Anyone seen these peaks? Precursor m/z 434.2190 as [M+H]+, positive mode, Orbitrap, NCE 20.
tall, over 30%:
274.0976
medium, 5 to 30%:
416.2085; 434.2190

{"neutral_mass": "433.2114", "formula": "C24H27N5O3", "class": "Diazines / Pyrimidines and pyrimidine derivatives", "smiles": "c1(C(=O)NCCCCCCC(=O)NO)cnc(N(c2ccccc2)c2ccccc2)nc1"}
